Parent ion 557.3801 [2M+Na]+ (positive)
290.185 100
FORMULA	C14H25N3O2
FRAGMENTS	290.185 C14H25N3NaO2+
INSTRUMENT	Bruker timsTOF Pro 2
COLLISION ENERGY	20/40/60 eV combined
CCS	240.6
